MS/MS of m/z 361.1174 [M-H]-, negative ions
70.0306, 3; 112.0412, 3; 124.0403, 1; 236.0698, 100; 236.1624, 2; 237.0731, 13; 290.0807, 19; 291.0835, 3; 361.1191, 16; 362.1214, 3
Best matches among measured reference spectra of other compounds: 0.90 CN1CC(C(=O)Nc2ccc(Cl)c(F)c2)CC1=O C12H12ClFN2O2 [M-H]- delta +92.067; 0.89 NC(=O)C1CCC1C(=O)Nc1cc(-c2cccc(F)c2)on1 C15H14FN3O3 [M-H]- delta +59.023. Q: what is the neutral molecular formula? C19H17F3N2O2. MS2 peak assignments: 290.0807 C16H11F3NO-, 236.0698 C13H9F3N-, 112.0412 C5H6NO2-. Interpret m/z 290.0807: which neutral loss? C3H5NO. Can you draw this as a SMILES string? O=C1CCC(C(=O)Nc2ccc(-c3ccccc3)c(C(F)(F)F)c2)CN1. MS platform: Bruker timsTOF Pro 2. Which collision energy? 40 eV. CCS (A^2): 187.5.
